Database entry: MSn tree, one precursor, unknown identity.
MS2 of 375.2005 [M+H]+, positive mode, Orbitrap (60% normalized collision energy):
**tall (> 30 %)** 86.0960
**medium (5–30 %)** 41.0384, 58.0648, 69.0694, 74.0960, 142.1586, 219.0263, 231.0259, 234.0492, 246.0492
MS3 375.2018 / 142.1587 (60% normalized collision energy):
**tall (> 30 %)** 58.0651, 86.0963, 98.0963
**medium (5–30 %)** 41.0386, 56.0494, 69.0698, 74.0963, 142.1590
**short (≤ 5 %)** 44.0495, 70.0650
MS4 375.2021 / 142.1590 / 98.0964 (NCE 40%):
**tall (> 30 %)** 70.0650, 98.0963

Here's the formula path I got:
C20H28FN4S+, minus C11H8FN3S gives C9H20N+, minus C3H8 gives C6H12N+
What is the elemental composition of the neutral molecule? C20H27FN4S. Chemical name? 4-))4-(Diethylamino)-1-methylbutyl(amino-6-fluoro-2-(methylsulfanyl)-3-quinolinecarbonitrile. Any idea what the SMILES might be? CCN(CC)CCCC(C)Nc1c(C#N)c(SC)nc2ccc(F)cc12.
